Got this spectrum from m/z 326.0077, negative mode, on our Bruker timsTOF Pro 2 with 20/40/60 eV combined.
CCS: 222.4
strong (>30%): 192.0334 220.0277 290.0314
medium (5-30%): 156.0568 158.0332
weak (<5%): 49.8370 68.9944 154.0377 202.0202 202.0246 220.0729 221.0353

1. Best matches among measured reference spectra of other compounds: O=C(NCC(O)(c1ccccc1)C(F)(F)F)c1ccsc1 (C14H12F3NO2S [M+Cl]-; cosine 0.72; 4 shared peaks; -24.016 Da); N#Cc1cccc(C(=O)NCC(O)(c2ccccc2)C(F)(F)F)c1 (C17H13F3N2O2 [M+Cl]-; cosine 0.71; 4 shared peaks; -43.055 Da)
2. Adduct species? [M+Cl]-
3. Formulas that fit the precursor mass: C11H9ClF3N3O (-1.1 ppm), C14H10FNO3S (+6.0 ppm), C8H15F2NO4S2 (-9.5 ppm); 52 CHNOPSFCl formulas within 10 ppm
4. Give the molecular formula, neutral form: C11H9ClF3N3O
5. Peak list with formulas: 290.0314 C11H8ClF3N3O-, 220.0277 C10H7ClN3O-, 192.0334 C9H7ClN3-, 156.0568 C9H6N3-
6. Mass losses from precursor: ClH (hydrogen chloride) to 290.0314
7. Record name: (2R)-3-[(6-chloro-1,8-naphthyridin-2-yl)amino]-1,1,1-trifluoropropan-2-ol
8. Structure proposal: OC(CNc1ccc2cc(Cl)cnc2n1)C(F)(F)F
